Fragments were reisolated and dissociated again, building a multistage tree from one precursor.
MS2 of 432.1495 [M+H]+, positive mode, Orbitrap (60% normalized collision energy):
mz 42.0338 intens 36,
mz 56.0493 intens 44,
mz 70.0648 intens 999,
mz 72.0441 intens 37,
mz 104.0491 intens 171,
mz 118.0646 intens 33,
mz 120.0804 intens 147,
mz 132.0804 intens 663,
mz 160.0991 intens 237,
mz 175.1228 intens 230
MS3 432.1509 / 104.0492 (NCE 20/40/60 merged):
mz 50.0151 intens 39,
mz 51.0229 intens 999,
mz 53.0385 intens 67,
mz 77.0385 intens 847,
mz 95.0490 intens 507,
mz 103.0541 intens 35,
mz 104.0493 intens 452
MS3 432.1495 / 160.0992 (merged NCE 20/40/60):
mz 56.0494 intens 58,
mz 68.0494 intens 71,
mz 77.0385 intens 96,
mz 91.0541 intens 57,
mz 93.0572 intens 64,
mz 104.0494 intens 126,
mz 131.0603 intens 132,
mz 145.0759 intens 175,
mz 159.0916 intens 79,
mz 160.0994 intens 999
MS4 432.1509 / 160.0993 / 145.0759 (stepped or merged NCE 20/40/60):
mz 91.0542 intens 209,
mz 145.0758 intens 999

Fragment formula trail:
C20H20F6N3O+, minus C13H14F6N2O gives C7H6N+
C20H20F6N3O+, minus C10H8F6NO gives C10H12N2+, minus CH3 gives C9H9N2+
What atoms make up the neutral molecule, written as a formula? C20H19F6N3O
Propose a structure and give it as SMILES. O=C(CN1CCN(c2ccccc2)CC1)Nc1cc(C(F)(F)F)cc(C(F)(F)F)c1
